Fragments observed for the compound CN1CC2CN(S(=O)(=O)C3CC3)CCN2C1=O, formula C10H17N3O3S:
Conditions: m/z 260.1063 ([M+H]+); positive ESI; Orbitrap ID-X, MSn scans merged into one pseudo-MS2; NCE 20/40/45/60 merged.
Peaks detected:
Mz 42.0338 | intensity 3; Mz 56.0494 | intensity 7; Mz 57.0571 | intensity 15; Mz 58.0649 | intensity 4; Mz 71.0602 | intensity 3; Mz 83.0602 | intensity 4; Mz 85.0758 | intensity 3; Mz 99.0551 | intensity 24; Mz 111.0551 | intensity 12; Mz 112.0629 | intensity 16; Mz 113.0707 | intensity 45; Mz 125.0707 | intensity 7; Mz 126.0785 | intensity 4; Mz 154.0973 | intensity 3; Mz 155.1052 | intensity 7; Mz 260.1064 | intensity 100
